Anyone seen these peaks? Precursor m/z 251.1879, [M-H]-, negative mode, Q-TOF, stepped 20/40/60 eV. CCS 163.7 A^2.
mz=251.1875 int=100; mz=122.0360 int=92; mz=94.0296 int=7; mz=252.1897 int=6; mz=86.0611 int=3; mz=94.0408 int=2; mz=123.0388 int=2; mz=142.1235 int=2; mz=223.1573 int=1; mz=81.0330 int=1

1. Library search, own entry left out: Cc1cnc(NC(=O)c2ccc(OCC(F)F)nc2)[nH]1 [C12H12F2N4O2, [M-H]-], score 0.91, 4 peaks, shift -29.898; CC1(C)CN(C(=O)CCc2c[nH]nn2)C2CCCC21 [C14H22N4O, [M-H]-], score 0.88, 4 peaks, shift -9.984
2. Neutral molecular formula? C13H24N4O
3. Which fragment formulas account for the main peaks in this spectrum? 122.0360 C5H4N3O-
4. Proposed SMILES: CCN(CC(CC)CC)C(=O)CCc1c[nH]nn1
